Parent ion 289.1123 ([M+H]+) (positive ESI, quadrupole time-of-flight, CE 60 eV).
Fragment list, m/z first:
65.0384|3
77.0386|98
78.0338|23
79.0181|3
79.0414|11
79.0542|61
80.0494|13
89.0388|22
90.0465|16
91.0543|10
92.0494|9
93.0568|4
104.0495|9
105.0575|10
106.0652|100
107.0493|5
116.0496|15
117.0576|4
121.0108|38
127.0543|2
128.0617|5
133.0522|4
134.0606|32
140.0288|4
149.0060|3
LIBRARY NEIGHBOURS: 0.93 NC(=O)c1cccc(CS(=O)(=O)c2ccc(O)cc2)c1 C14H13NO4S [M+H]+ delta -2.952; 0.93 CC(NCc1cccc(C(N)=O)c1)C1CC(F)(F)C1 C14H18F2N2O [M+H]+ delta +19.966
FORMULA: C14H16N4OS
FRAGMENTS: 106.0652 C7H8N+, 79.0542 C6H7+, 77.0386 C6H5+
GROUPS: amide; thioether; benzene ring
SMILES: C=CCn1c(C)nnc1SCc1cccc(C(N)=O)c1
NAME: 3-({[5-methyl-4-(prop-2-en-1-yl)-4H-1,2,4-triazol-3-yl]sulfanyl}methyl)benzamide
